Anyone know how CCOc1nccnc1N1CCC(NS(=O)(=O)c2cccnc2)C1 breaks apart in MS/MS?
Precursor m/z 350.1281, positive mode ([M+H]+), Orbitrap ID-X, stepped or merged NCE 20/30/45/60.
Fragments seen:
SMALL PEAKS: 68.049 [C4H6N+], 69.044 [C3H5N2+], 78.034 [C5H4N+], 119.060 [C7H7N2+], 153.089 [C7H11N3O+], 190.097 [C10H12N3O+], 191.105 [C10H13N3O+]
MID-SIZE PEAKS: 97.039 [C4H5N2O+], 124.050 [C5H6N3O+], 125.058 [C5H7N3O+], 135.055 [C7H7N2O+], 136.050 [C6H6N3O+], 147.055 [C8H7N2O+], 152.082 [C7H10N3O+], 162.066 [C8H8N3O+], 163.074 [C8H9N3O+], 192.113 [C10H14N3O+], 322.097 [C13H16N5O3S+]
BIG PEAKS: 164.082 [C8H10N3O+], 350.128 [C15H20N5O3S+]
